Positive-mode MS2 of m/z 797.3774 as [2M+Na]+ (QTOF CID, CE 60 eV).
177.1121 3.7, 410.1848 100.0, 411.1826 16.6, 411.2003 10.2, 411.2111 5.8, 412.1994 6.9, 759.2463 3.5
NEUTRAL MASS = 387.1947
FORMULA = C24H25N3O2
FRAGMENTS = 410.1848 C24H25N3NaO2+
